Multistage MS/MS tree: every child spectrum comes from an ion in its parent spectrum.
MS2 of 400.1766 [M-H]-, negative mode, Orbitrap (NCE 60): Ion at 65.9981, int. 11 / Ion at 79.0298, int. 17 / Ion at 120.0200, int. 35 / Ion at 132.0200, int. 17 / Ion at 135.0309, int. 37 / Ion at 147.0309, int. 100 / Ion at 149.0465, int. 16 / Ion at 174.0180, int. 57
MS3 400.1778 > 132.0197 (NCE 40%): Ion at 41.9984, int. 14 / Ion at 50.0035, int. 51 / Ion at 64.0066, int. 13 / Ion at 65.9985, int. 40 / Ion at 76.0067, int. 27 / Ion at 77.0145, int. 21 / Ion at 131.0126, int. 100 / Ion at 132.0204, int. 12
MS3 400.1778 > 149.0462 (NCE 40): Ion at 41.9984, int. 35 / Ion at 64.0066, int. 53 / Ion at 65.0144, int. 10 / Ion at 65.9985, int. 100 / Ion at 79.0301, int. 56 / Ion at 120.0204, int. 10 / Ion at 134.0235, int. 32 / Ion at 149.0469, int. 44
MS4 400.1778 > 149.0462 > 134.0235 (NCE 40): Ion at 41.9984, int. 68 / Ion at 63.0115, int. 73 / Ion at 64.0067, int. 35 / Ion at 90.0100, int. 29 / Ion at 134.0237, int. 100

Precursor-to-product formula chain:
C23H22N5O2- -(C17H20N2O)-> C6H2N3O-
C23H22N5O2- -(C17H17NO)-> C6H5N4O- -(CH3)-> C5H2N4O-
Elemental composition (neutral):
C23H23N5O2
Putative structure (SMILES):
O=C(Cn1ncc2c(=O)[nH]cnc21)NC(CCCc1ccccc1)c1ccccc1
